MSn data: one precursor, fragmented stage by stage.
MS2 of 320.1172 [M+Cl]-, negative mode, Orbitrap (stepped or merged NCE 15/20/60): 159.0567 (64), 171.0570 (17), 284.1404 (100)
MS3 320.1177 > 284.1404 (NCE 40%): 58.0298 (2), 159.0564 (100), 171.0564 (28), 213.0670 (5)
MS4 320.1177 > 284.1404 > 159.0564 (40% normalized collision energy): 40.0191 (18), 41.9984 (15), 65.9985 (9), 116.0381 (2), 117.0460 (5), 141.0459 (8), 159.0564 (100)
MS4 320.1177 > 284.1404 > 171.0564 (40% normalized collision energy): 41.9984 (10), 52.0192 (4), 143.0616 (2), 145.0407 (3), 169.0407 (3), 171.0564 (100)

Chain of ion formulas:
C16H19ClN3O2- -(ClH)-> C16H18N3O2- -(C7H11NO)-> C9H7N2O-
C16H19ClN3O2- -(ClH)-> C16H18N3O2- -(C6H11NO)-> C10H7N2O-
1. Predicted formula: C16H19N3O2
2. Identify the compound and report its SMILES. CC1CC1NC(=O)CCCc1nc2ccccc2c(=O)[nH]1
